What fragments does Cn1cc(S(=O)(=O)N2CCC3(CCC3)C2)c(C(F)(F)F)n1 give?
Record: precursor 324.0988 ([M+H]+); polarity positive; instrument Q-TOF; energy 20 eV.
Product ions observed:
> (95.0861 0.11) = C7H11+
> (212.9948 0.90) = C5H4F3N2O2S+
> (222.0153 0.28)
> (242.0212 1.00) = C6H7F3N3O2S+
> (324.1002 0.23) = C12H17F3N3O2S+
